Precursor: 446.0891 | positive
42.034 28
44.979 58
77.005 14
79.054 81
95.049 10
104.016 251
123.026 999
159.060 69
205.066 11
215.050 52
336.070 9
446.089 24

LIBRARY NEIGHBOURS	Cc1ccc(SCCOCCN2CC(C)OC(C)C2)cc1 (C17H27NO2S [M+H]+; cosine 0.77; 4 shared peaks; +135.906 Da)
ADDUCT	[M+H]+
CANDIDATE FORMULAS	C22H20FNO4S2 (+0.1 ppm), C13H17ClF4N7O2P (+2.7 ppm), C17H15N7O6S (+3.1 ppm), C17H16Cl2F3N7 (+4.9 ppm); 155 CHNOPSFCl formulas within 5 ppm
FORMULA	C22H20FNO4S2
PRECURSOR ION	C22H21FNO4S2+
RDBE	13
SMILES	O=C(c1cccc(Oc2ccc(F)cc2)c1)N1CCC(c2cccs2)S(=O)(=O)CC1
INSTRUMENT	Orbitrap ID-X
COLLISION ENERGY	merged NCE 15/20/60
